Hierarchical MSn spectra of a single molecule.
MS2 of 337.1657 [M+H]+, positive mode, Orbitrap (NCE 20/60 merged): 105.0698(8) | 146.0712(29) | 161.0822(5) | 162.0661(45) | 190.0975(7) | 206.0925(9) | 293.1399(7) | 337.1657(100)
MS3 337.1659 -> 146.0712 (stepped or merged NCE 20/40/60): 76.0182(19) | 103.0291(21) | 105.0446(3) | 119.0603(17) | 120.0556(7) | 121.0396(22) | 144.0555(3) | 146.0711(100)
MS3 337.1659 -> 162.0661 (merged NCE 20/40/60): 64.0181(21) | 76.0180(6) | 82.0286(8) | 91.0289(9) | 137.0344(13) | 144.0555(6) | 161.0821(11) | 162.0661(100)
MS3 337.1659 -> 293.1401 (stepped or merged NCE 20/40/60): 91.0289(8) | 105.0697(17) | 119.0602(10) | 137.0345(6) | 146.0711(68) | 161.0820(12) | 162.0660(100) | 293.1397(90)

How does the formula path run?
C19H21N4O2+ -(C11H13NO)-> C8H8N3O+
C19H21N4O2+ -(C2H4O)-> C17H17N4O+
Question: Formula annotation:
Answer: C19H20N4O2
Question: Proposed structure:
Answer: Cc1ccc(Cc2nc(-c3ccnc(N4CCOCC4)c3)no2)cc1
Question: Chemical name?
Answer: 4-(4-{5-[(4-METHYLPHENYL)METHYL]-1,2,4-OXADIAZOL-3-YL}PYRIDIN-2-YL)MORPHOLINE
